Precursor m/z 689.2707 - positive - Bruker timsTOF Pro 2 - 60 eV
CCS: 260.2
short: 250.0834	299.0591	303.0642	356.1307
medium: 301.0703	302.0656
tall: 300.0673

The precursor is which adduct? [2M+Na]+
What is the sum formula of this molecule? C18H23NO3S
Interpreted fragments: 300.0673 C14H15NNaO3S+
Notes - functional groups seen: amide; benzene ring
Name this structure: N-[2-(2-methylpropane-2-sulfinyl)ethyl]-2-(naphthalen-2-yloxy)acetamide
Suggested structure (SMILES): CC(C)(C)S(=O)CCNC(=O)COc1ccc2ccccc2c1
